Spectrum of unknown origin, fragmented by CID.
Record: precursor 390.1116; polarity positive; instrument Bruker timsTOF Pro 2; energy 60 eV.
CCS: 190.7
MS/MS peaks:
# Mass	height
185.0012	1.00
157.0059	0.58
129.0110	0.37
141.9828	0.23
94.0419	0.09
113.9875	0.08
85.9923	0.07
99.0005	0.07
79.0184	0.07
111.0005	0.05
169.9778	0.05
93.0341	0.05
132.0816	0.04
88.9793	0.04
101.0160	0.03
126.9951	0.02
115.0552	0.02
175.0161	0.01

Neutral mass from [M+H]+: 390.1116 - 1.0073 = 389.1043 Da.
149 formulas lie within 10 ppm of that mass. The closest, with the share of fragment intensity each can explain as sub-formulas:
C17H21ClFNO6 +0.5 ppm, 100%
C16H21FNO7P +0.9 ppm, 100%
C13H20ClN7O3S +1.6 ppm, 100%
C12H20N7O4PS +2.1 ppm, 100%
C20H20ClNO5 +3.4 ppm, 100%
Tied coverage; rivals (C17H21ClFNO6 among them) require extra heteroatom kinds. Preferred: C20H20ClNO5, +3.4 ppm, RDBE 11.
Explaining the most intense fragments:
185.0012 C8H6ClO3+, loss of C12H15NO2
157.0059 C7H6ClO2+, loss of C13H15NO3
132.0816 C9H10N+, loss of C11H11ClO5
129.0110 C6H6ClO+, loss of C14H15NO4
111.0005 C6H4Cl+, loss of C14H17NO5
Putative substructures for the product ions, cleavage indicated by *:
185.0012 *Oc1c(Cl)cc(C(*)=O)cc1OC
157.0059 *Oc1c(Cl)cc(*)cc1OC
132.0816 *NC1(*)Cc2ccccc2C1
This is 2-(3-chloro-4-ethoxy-5-methoxybenzamido)-2,3-dihydro-1H-indene-2-carboxylic acid (C20H20ClNO5): CCOc1c(Cl)cc(C(=O)NC2(C(=O)O)Cc3ccccc3C2)cc1OC
